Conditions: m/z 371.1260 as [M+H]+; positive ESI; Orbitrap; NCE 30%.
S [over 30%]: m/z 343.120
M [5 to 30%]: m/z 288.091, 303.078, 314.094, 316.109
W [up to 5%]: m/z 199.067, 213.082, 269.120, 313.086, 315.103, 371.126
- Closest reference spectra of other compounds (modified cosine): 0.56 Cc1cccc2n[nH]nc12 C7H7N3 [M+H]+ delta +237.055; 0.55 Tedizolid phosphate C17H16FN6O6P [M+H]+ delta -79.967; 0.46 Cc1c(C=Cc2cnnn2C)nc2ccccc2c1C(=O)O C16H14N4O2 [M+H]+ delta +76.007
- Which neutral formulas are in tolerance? C17H15FN6O3 (-0.7 ppm), C13H19F4N4O2P (+1.5 ppm), C20H22N2OS2 (+3.7 ppm); 62 CHNOPSFCl formulas within 5 ppm
- Formula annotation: C17H15FN6O3
- What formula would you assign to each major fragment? 303.078 C16H8FN6+
- Predicted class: Organoheterocyclic compounds > Pyridines and derivatives > Phenylpyridines
- Assigned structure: Cn1nnc(-c2ccc(-c3ccc(N4CC(CO)OC4=O)cc3F)cn2)n1
- Identity: Tedizolid
